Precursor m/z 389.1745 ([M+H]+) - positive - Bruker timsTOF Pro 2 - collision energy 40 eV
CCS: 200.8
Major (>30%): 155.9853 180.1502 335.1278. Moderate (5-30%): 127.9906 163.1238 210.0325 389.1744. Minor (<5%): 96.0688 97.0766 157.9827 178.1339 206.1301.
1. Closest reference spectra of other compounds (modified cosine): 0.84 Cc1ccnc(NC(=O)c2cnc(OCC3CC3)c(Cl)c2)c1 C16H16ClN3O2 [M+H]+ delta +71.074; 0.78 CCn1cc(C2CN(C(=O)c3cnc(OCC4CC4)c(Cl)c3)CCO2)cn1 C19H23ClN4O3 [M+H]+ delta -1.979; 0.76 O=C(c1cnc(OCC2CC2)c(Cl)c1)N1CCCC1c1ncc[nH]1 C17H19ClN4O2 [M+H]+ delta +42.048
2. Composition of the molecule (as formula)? C20H25ClN4O2
3. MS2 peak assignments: 335.1278 C16H20ClN4O2+, 180.1502 C10H18N3+, 155.9853 C6H3ClNO2+
4. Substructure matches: amide, pyridine, piperidine, imidazole, aryl chloride
5. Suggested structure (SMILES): Cn1ccnc1CC1CCN(C(=O)c2cnc(OCC3CC3)c(Cl)c2)CC1
